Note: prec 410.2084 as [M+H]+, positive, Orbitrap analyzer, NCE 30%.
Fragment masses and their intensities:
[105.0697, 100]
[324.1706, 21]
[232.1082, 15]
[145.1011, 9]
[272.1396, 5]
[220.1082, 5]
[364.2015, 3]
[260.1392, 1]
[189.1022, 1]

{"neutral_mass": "409.2002", "precursor_ion": "C23H28N3O4+", "fragments": "324.1706 C19H22N3O2+; 232.1082 C12H14N3O2+; 105.0697 C8H9+", "formula": "C23H27N3O4", "rdbe": "12", "class": "Benzenoids > Benzene and substituted derivatives > Phenoxyacetic acid derivatives", "groups": "carboxylic acid, benzene ring", "smiles": "c1cc(CCCc2nn(Cc3ccc(C)cc3)c(=O)[nH]2)ccc1OC(C)(C)C(=O)O"}
